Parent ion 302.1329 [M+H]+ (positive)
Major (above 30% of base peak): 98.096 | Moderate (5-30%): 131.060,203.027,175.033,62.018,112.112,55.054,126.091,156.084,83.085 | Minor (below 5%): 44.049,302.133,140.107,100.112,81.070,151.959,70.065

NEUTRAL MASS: 301.1249
CANDIDATE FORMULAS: C16H19N3OS (+2.5 ppm), C13H17F6N (-3.0 ppm), C21H16FN (-3.5 ppm), C15H21ClFNO2 (+3.8 ppm), C14H21FNO3P (+4.4 ppm); 14 CHNOPSFCl formulas within 5 ppm
FORMULA: C16H19N3OS
FRAGMENTS: 203.027 C10H7N2OS+; 175.033 C9H7N2S+; 156.084 C8H14NS+; 131.060 C8H7N2+; 126.091 C7H12NO+; 112.112 C7H14N+; 98.096 C6H12N+; 55.054 C4H7+
RDBE: 9
SMILES: O=C(CSc1ncnc2ccccc12)N1CCCCCC1
INSTRUMENT: Orbitrap ID-X
COLLISION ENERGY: NCE 45%
